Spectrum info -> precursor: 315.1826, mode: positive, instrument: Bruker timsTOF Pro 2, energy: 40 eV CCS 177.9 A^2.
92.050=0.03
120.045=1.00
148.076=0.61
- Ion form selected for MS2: [M+H]+
- Which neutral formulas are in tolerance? C15H27N2O3P (-1.9 ppm), C17H22N4O2 (+3.3 ppm), C12H20F2N8 (-8.2 ppm), C14H23F5N2 (-9.0 ppm), C22H22N2 (-9.5 ppm); 27 CHNOPSFCl formulas within 10 ppm
- Chemical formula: C17H22N4O2
- Determine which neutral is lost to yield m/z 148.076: C8H13N3O
- Which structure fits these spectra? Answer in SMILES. Cc1cnn(C2C(O)CC2NC(=O)c2cc[nH]c2C2CCC2)c1
- Which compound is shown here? rac-2-cyclobutyl-N-[(1R,2S,3S)-3-hydroxy-2-(4-methyl-1H-pyrazol-1-yl)cyclobutyl]-1H-pyrrole-3-carboxamide
